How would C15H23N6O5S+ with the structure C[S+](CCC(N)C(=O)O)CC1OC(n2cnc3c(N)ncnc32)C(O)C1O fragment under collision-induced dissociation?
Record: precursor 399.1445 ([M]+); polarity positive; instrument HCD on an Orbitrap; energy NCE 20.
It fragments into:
strong (>30%): 250.094 [C10H12N5O3+]
medium (5-30%): 97.028 [C5H5O2+] 102.055 [C4H8NO2+] 136.062 [C5H6N5+] 264.090 [C10H18NO5S+] 298.097 [C11H16N5O3S+]
weak (<5%): 145.032 [C6H9O2S+] 163.042 [C6H11O3S+]
